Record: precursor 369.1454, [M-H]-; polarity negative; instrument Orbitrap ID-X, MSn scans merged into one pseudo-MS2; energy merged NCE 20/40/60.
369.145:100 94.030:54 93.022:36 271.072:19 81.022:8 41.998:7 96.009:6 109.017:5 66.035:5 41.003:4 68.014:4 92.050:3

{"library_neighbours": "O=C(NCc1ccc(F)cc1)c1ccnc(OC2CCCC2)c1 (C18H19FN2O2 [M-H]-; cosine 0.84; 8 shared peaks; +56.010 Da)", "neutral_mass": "370.1529", "formula": "C20H22N2O5", "rdbe": "11", "smiles": "COC(=O)c1ccc(NC(=O)c2ccnc(OCC3CCOCC3)c2)cc1"}
